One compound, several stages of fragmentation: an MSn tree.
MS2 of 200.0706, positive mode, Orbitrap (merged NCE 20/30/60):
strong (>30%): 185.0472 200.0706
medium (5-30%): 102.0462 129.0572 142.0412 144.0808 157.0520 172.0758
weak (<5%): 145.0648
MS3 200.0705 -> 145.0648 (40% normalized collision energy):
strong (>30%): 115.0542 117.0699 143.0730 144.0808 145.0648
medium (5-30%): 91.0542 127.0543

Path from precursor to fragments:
C12H10NO2+ -(C2HNO)-> C10H9O+
{"adduct": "[M+H-H2O]+", "formula": "C12H11NO3", "smiles": "OC(=O)c1c[nH]cc1-c1ccccc1OC"}
